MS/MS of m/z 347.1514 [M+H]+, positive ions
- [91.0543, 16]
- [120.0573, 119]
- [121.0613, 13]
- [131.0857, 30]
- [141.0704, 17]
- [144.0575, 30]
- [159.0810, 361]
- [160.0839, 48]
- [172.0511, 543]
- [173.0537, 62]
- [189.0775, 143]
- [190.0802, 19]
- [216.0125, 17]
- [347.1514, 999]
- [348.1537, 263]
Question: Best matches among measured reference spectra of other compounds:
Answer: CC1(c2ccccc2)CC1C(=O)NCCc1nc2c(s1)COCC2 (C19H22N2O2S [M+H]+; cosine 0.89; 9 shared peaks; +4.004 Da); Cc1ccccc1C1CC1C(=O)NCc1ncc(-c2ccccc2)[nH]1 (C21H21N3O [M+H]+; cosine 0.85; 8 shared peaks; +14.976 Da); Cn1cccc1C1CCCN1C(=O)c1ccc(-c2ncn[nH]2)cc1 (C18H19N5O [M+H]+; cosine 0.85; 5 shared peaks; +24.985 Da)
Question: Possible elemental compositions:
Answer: C12H22F4N4OS (-2.7 ppm), C20H18N4O2 (+3.3 ppm), C11H28Cl2N6S (-9.2 ppm); 70 CHNOPSFCl formulas within 10 ppm
Question: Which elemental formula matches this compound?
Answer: C20H18N4O2
Question: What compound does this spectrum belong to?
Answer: N-{2-[4-(prop-2-yn-1-yloxy)phenyl]ethyl}-3-(1H-1,2,4-triazol-1-yl)benzamide
Question: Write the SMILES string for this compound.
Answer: C#CCOc1ccc(CCNC(=O)c2cccc(-n3cncn3)c2)cc1
Question: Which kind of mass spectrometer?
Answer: Bruker timsTOF Pro 2
Question: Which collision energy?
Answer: 20 eV
Question: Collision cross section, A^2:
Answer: 177.0
